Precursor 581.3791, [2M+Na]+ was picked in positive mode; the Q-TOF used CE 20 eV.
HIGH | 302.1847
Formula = C15H25N3O2
Precursor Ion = C30H50N6NaO4+
Fragments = 302.1847 C15H25N3NaO2+
